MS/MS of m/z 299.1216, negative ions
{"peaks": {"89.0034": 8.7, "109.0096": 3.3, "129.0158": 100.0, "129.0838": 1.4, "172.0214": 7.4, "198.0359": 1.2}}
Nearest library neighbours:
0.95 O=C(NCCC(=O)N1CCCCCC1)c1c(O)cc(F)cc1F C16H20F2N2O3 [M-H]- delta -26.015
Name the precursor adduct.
[M-H]-
Q: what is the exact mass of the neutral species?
300.1285
Which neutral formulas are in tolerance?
C14H18F2N2O3 (+1.1 ppm), C9H16N8O4 (-1.9 ppm), C10H17FN8S (+2.6 ppm); 36 CHNOPSFCl formulas within 10 ppm
Chemical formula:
C14H18F2N2O3
Fragment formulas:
172.0214 C7H4F2NO2-; 129.0158 C6H3F2O-; 109.0096 C6H2FO-; 89.0034 C6HO-
Canonical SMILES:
CC(C)NC(=O)CC(C)NC(=O)c1c(O)cc(F)cc1F
Which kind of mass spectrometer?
Bruker timsTOF Pro 2
Energy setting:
40 eV
Collision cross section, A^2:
164.8
